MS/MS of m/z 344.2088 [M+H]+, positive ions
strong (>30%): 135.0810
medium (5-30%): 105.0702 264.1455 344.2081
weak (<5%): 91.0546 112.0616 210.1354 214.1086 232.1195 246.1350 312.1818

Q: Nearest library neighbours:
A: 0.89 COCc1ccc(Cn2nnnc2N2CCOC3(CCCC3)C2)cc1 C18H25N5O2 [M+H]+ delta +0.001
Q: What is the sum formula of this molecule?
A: C18H25N5O2
Q: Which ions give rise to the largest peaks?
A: 264.1455 C12H18N5O2+, 135.0810 C9H11O+, 105.0702 C8H9+
Q: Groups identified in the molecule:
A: methoxy; benzene ring
Q: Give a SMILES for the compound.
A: C1N(c2nnnn2Cc2ccc(COC)cc2)CCOCC12CCC2
Q: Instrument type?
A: Bruker timsTOF Pro 2
Q: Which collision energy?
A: 20 eV
Q: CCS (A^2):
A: 180.3
